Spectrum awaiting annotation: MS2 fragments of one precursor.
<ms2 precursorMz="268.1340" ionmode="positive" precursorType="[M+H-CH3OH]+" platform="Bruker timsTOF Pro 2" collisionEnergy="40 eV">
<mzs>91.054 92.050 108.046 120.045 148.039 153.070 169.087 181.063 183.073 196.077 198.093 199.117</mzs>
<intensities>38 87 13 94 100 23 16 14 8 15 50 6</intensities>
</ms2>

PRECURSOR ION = C17H18NO2+
FORMULA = C18H21NO3
RDBE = 9
SMILES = CCCOc1ccccc1NC(=O)C(OC)c1ccccc1
NAME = 2-methoxy-2-phenyl-N-(2-propoxyphenyl)acetamide
